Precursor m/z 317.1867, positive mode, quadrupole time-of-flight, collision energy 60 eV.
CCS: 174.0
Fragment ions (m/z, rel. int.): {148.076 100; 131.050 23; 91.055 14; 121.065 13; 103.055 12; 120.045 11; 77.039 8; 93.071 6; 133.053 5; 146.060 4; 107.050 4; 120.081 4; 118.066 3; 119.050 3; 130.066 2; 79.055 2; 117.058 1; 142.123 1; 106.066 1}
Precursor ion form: [M+H]+. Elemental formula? C18H24N2O3. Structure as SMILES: C1CC2(CCO1)CCN(C(=O)C1NCCOc3ccccc31)C2.
